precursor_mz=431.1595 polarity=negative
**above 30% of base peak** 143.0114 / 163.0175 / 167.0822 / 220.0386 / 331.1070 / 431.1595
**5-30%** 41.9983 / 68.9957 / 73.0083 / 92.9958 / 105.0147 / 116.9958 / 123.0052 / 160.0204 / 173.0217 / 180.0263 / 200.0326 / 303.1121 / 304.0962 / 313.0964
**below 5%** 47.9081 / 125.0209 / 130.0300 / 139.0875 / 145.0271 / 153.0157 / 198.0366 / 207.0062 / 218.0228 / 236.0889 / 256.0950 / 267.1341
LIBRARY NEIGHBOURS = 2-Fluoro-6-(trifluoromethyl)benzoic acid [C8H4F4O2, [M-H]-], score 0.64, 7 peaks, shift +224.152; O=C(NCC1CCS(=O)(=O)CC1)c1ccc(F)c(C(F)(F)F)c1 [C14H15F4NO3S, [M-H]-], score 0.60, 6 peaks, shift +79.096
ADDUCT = [M-H]-
NEUTRAL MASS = 432.1672
FORMULA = C20H24F4N2O4
NEUTRAL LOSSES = C5H8O2 (a Boc group, as isobutene + CO2) to 331.1070
RDBE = 8
SMILES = CC(C)(C)OC(=O)N1CCC(C(=O)NCC(=O)c2ccc(F)c(C(F)(F)F)c2)CC1
INSTRUMENT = Orbitrap ID-X, MSn scans merged into one pseudo-MS2
COLLISION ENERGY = NCE 20/40/45/60 merged
